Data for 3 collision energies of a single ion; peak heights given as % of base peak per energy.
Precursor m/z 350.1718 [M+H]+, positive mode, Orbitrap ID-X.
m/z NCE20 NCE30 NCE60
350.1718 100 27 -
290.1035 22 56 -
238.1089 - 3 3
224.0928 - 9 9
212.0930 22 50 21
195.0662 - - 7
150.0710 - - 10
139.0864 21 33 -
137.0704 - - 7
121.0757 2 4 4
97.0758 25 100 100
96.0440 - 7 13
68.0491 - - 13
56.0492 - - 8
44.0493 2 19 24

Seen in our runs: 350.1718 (C18H20N7O+) tops the low-energy scan, 97.0758 (C5H9N2+) tops the high-energy scan.
FRAGMENTS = 290.1035 C16H12N5O+, 212.0930 C11H10N5+, 139.0864 C7H11N2O+, 97.0758 C5H9N2+, 96.0440 C5H6NO+, 68.0491 C4H6N+, 44.0493 C2H6N+
FORMULA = C18H19N7O
SMILES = O=C1CC2(CN(c3ncnc4c3cnn4-c3ccccc3)C2)NCCN1
